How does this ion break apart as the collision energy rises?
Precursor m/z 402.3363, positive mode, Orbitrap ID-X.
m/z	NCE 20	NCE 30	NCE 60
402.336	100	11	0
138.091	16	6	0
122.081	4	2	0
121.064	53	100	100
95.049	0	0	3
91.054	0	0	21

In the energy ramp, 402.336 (C26H44NO2+) starts as the base peak and 121.064 (C8H9O+) ends as it.
Note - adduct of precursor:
[M+H]+
What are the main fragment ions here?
138.091 C8H12NO+, 121.064 C8H9O+, 91.054 C7H7+
What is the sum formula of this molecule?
C26H43NO2
Compound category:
Phenol ethers
SMILES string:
CCCCCCCCC=CCCCCCCCC(=O)NCc1cccc(OC)c1
Name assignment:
(9Z)-N-[(3-Methoxyphenyl)methyl]-9-octadecenamide
Organisms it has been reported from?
Lepidium meyenii
